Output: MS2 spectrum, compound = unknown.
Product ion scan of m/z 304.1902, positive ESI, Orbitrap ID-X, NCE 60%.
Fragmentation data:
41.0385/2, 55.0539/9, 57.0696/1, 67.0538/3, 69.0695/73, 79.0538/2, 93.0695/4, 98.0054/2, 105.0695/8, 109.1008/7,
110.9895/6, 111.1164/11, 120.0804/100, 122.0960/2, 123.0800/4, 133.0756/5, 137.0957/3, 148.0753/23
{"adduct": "[M+H]+", "neutral_mass": "303.1834", "formula": "C18H25NO3", "smiles": "Cc1ccc(NC(=O)C2CCC(C)(C(=O)O)C2(C)C)cc1C"}
